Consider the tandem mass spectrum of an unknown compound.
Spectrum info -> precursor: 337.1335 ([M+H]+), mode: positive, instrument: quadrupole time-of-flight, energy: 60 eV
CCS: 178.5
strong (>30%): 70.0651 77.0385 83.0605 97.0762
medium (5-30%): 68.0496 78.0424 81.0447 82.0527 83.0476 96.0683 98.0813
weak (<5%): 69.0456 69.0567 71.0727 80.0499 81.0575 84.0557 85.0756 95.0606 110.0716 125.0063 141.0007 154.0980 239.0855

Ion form [M+H]+; neutral M computed as 337.1335 - 1.0073 = 336.1262.
Within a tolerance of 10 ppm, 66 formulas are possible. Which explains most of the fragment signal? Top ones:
C12H21FN4O4S -1.6 ppm, 94%
C15H20N4O3S +1.8 ppm, 94%
C12H18F2N4O5 +5.0 ppm, 94%
C11H20N4O8 -5.6 ppm, 94%
Product-ion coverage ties C15H20N4O3S with C11H20N4O8; formula assigned as C15H20N4O3S (+1.8 ppm, RDBE 8).
Taking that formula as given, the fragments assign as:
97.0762 C5H9N2+, loss of C10H12N2O3S
96.0683 C5H8N2+, loss of C10H13N2O3S
83.0605 C4H7N2+, loss of C11H14N2O3S
82.0527 C4H6N2+, loss of C11H15N2O3S
77.0385 C6H5+, loss of C9H16N4O3S; phenyl
70.0651 C4H8N+, loss of C11H13N3O3S
68.0496 C4H6N+, loss of C11H15N3O3S
Rough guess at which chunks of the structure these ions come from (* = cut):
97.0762 *CN1CCN(*)CC1
96.0683 *CN1CCN(*)CC1
83.0605 *N1CCN(*)CC1
82.0527 *N1CCN(*)CC1
Structure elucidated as CCc1nc(CN2CCN(S(=O)(=O)c3ccccc3)CC2)no1; its formula is C15H20N4O3S.
